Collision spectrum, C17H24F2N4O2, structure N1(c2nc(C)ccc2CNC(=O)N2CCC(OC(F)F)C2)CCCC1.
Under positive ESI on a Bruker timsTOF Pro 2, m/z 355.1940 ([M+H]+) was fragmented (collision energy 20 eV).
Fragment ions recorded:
big peaks, over 30%: 163.1234; 175.1234; 218.1295; 355.1943
mid-size peaks, 5 to 30%: 164.0526
Collision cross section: 183.1
